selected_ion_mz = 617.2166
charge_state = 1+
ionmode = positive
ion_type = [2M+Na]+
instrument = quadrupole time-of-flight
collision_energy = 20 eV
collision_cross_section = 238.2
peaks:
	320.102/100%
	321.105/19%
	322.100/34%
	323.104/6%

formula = C15H20ClNO3
fragments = 320.102 C15H20ClNNaO3+
